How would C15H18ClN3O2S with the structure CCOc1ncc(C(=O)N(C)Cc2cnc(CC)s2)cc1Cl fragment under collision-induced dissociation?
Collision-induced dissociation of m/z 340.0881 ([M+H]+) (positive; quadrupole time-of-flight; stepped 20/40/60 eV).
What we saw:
114.038 : 9, 126.038 : 39, 127.990 : 14, 155.985 : 53, 184.017 : 14, 312.058 : 40, 340.089 : 100
CCS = 186.8
